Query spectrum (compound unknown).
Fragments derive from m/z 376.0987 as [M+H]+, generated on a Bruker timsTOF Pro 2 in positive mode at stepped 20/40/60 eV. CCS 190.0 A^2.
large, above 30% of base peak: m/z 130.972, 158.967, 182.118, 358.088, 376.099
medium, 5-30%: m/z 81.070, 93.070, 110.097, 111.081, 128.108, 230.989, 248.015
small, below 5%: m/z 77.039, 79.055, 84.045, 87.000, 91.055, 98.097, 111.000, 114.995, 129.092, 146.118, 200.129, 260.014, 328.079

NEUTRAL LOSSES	H2O (water) to 358.088
FORMULA	C16H22ClNO5S
SMILES	c1(S(=O)(=O)CCC(=O)NCC2(CO)CCOCC2)cccc(Cl)c1
